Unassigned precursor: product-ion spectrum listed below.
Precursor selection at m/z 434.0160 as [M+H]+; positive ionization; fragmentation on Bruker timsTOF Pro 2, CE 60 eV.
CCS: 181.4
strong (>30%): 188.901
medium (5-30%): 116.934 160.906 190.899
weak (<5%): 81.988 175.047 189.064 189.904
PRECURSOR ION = C16H16BrF3N3OS+
FORMULA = C16H15BrF3N3OS
SMILES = O=C(c1ccc(Br)s1)N1CCCN(c2ccc(C(F)(F)F)cn2)CC1
